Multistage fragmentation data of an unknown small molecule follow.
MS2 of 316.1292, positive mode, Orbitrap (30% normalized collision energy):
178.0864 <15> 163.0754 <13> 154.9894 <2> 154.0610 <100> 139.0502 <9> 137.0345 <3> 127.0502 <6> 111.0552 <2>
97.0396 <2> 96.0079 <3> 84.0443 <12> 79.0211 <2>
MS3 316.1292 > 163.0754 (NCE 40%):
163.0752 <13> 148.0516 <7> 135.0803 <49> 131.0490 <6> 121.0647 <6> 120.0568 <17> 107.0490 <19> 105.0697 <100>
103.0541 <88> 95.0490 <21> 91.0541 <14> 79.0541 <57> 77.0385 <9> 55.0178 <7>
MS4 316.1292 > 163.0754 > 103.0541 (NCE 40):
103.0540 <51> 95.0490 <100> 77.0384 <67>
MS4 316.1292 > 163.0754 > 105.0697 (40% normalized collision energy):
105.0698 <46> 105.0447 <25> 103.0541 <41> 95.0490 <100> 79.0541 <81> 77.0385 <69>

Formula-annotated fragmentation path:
C16H18N3O4+ -(C6H7N3O2)-> C10H11O2+ -(C2H4O2)-> C8H7+
C16H18N3O4+ -(C6H7N3O2)-> C10H11O2+ -(C2H2O2)-> C8H9+
1. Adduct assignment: [M+H]+
2. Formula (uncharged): C16H17N3O4
3. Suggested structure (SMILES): COc1ccc2c(c1)C(NC(=O)c1cnc(OC)nc1)CCO2
